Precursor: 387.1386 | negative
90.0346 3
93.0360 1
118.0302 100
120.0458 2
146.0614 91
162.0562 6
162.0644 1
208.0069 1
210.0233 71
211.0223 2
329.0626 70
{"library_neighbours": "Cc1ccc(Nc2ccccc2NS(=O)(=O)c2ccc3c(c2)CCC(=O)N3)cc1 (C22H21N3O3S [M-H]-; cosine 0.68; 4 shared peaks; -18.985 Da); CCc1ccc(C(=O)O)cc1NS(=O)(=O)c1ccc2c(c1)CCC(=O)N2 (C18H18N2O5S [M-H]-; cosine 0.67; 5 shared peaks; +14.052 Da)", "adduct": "[M-H]-", "neutral_mass": "388.1457", "candidate_formulas": "C20H24N2O4S (+0.5 ppm), C17H22F2N2O6 (+3.3 ppm), C22H25ClO4 (+4.5 ppm), C12H29ClN6O2S2 (-6.0 ppm), C15H22ClFN6O3 (+8.5 ppm); 123 CHNOPSFCl formulas within 10 ppm", "formula": "C20H24N2O4S", "fragments": "329.0626 C16H13N2O4S-; 210.0233 C9H8NO3S-; 146.0614 C9H8NO-; 118.0302 C7H4NO-; 90.0346 C6H4N-", "rdbe": "10", "smiles": "CC(C)Oc1ccc(C(C)NS(=O)(=O)c2ccc3c(c2)C(=O)NCC3)cc1", "name": "1-oxo-N-{1-[4-(propan-2-yloxy)phenyl]ethyl}-1,2,3,4-tetrahydroisoquinoline-7-sulfonamide", "instrument": "Bruker timsTOF Pro 2", "collision_energy": "60 eV", "ccs": "192.6"}
